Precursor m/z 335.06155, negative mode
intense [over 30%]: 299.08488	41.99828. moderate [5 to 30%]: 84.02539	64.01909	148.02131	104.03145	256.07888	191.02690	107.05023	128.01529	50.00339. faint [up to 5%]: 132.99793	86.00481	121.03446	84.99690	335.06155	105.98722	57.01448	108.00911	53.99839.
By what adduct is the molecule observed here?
[M+Cl]-
Neutral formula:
C13H14F2N2O4
Losses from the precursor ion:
ClH (hydrogen chloride) to 299.08488
Q: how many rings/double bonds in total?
7
Which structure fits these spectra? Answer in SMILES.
O=C(OCc1ccccc1)N1CC(O)(C(F)(F)C(N)=O)C1
Instrument:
Orbitrap ID-X, MSn scans merged into one pseudo-MS2
Collision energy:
NCE 15/20/40/60 merged
